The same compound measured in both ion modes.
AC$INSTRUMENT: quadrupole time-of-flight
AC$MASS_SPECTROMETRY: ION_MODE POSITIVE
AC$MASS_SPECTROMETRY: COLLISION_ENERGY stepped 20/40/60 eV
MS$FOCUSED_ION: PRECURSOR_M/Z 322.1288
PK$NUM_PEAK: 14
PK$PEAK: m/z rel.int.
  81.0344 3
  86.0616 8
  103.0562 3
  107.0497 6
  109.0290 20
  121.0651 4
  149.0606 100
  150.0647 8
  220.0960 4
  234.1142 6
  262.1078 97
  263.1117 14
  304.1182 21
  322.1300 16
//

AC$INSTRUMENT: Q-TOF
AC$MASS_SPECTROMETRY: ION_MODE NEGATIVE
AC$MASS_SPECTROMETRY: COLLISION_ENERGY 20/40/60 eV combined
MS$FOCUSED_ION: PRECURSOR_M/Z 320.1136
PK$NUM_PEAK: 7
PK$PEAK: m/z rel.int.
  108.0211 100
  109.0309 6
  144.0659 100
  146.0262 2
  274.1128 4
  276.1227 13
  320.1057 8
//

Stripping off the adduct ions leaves 321.1215 from 322.1288 as [M+H]+; 321.1209 from 320.1136 as [M-H]-.
Based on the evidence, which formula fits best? C16H19NO6. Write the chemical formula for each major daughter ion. from the [M+H]+ precursor, 304.1182 C16H18NO5+; 262.1078 C14H16NO4+; 149.0606 C9H9O2+; 109.0290 C6H5O2+; 86.0616 C4H8NO+. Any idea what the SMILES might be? CC1Oc2ccccc2OC1C(=O)N1CCOCC1CC(=O)O.
